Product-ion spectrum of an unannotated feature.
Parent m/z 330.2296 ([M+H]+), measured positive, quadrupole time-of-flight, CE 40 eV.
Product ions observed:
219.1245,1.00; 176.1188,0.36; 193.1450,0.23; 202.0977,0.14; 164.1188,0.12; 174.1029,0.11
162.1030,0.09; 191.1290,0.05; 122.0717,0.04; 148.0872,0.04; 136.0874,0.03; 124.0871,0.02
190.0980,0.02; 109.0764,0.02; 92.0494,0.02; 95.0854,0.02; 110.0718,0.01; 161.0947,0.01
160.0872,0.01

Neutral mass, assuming [M+H]+: 330.2296 - 1.0073 = 329.2223 Da.
10 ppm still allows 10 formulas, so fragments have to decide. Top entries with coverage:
C15H28FN5O2 -1.2 ppm, 22%
C18H27N5O +2.3 ppm, 100%
C18H35NS2 +3.7 ppm, 43%
Second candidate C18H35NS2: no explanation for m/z 176.1188. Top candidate C18H27N5O: C10H14N3+.
Taking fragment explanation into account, C18H27N5O ranks highest (+2.3 ppm; RDBE 8).
Going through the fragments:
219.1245 C11H15N4O+, loss of C7H13N
202.0977 C11H12N3O+, loss of C7H16N2
193.1450 C10H17N4+, loss of C8H11NO
176.1188 C10H14N3+, loss of C8H14N2O
174.1029 C10H12N3+, loss of C8H16N2O
164.1188 C9H14N3+, loss of C9H14N2O
162.1030 C9H12N3+, loss of C9H16N2O
Annotation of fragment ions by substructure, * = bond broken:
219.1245 *C(=O)N1CCCC(c2n[nH]c(C3CC3)n2)C1
193.1450 *N1CCCC(c2n[nH]c(C3CC3)n2)C1
176.1188 *CCCC(C*)c1n[nH]c(C2CC2)n1
174.1029 *CCCC(C*)c1n[nH]c(C2CC2)n1
Verdict: O=C(NCC1CC=CCC1)N1CCCC(c2n[nH]c(C3CC3)n2)C1 (formula C18H27N5O).
